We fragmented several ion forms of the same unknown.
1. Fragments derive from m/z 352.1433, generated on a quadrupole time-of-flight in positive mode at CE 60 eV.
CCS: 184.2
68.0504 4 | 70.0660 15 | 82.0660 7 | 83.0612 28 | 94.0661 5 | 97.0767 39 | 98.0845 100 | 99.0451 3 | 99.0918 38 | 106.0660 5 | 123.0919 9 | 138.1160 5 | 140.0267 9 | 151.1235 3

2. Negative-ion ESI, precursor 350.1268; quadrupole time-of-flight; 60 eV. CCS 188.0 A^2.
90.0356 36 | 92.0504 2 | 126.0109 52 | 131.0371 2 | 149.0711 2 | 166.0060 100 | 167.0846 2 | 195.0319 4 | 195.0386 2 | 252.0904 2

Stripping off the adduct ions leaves 351.1360 from 352.1433 as [M+H]+, 351.1341 from 350.1268 as [M-H]-.
Formula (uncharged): C17H22ClN3O3. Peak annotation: from the [M-H]- precursor, 195.0319 C9H8ClN2O-, 166.0060 C8H5ClNO-, 126.0109 C6H5ClN-, 90.0356 C6H4N-. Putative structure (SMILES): O=C(CN1CCN(C(C(=O)O)C2CC2)CC1)Nc1ccccc1Cl.
